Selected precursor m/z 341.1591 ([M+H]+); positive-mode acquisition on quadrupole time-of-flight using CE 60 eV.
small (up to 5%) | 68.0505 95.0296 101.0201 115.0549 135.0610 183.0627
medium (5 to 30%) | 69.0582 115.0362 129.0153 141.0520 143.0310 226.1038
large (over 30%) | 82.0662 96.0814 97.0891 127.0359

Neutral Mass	340.1511
Candidate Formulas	C15H26F2O4S (-0.5 ppm), C17H24O7 (-1.1 ppm), C16H19F3N4O (+2.1 ppm), C10H21FN6O6 (+3.4 ppm), C16H25N2O4P (-9.9 ppm); 50 CHNOPSFCl formulas within 10 ppm
Formula	C16H19F3N4O
Smiles	FCCn1ncnc1CN1CCC(Oc2ccc(F)cc2F)CC1
